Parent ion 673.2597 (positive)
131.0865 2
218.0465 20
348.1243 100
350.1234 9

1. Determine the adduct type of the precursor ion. [2M+Na]+
2. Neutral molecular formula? C16H23NO4S
3. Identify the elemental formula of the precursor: C32H46N2NaO8S2+
4. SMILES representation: COC(=O)C(C)(C)CS(=O)(=O)NC1CCCc2ccccc21
5. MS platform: Bruker timsTOF Pro 2
6. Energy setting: stepped 20/40/60 eV
7. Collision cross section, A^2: 249.2
